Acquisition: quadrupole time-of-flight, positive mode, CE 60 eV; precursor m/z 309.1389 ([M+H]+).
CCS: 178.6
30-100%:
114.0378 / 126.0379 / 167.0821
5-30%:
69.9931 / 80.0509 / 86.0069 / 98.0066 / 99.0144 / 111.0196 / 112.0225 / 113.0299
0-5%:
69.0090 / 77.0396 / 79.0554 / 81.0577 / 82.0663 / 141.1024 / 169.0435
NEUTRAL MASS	308.1307
PRECURSOR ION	C14H21N4O2S+
FRAGMENTS	167.0821 C8H11N2O2+, 126.0379 C6H8NS+, 114.0378 C5H8NS+
FORMULA	C14H20N4O2S
RDBE	7
GROUPS	urea; thiazole
NAME	3-(5-tert-butyl-1,2-oxazol-3-yl)-1-[2-(1,3-thiazol-2-yl)propyl]urea
SMILES	CC(CNC(=O)Nc1cc(C(C)(C)C)on1)c1nccs1
